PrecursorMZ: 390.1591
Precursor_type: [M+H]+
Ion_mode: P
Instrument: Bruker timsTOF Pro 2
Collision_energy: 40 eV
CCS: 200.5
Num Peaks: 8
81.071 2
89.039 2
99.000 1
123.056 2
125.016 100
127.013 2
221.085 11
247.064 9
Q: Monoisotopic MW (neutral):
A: 389.1506
Q: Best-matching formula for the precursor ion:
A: C20H25ClN3O3+
Q: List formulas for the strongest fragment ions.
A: 247.064 C13H12ClN2O+; 221.085 C12H14ClN2+; 125.016 C7H6Cl+
Q: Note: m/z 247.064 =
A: C13H12ClN2O+
Q: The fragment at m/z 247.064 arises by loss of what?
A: C7H13NO2
Q: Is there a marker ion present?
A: 125.016 = chlorobenzyl
Q: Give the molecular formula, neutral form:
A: C20H24ClN3O3
Q: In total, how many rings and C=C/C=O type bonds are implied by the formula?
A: 10
Q: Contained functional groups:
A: carboxylic acid; amide; benzene ring; pyrazole; aryl chloride
Q: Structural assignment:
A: Cc1nn(Cc2ccccc2Cl)c(C)c1C(=O)NC1CCC(C(=O)O)CC1
